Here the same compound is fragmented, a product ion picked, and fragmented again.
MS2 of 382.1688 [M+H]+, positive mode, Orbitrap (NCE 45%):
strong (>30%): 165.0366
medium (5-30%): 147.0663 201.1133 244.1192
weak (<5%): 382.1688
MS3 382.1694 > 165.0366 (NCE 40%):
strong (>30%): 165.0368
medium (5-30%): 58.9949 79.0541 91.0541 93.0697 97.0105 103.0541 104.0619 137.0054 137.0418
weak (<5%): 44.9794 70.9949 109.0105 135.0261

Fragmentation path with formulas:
C20H24N5OS+ -(C11H15N5)-> C9H9OS+
What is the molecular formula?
C20H23N5OS
Compound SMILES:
c12ccccn1c(N1CCC(NC(=O)c3cc4c(s3)CCCC4)CC1)nn2
So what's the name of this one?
N-(1-{[1,2,4]TRIAZOLO[4,3-A]PYRIDIN-3-YL}PIPERIDIN-4-YL)-4,5,6,7-TETRAHYDRO-1-BENZOTHIOPHENE-2-CARBOXAMIDE
